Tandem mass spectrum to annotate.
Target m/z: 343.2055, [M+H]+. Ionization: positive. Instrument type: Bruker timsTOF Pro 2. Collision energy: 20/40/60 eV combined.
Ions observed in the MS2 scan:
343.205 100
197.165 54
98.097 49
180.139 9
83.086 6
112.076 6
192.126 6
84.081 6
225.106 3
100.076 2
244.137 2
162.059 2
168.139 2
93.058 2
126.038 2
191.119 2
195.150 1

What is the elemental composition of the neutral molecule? C17H30N2O3S
Structure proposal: C1C(C)CC1CS(=O)(=O)N1CCC(CN2CCCCC2=O)CC1
